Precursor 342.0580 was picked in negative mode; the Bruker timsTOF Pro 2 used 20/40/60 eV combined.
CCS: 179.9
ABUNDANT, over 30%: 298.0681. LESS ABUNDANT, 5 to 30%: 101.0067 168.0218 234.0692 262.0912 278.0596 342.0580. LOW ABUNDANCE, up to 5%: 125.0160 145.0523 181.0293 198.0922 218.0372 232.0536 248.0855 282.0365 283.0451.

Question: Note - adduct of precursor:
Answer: [M-H]-
Question: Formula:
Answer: C15H18ClNO4S
Question: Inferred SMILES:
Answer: Cc1cc(Cl)ccc1C(=O)N1CCC(C(=O)O)(S(C)=O)CC1
Question: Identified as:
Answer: 1-(4-chloro-2-methylbenzoyl)-4-methanesulfinylpiperidine-4-carboxylic acid
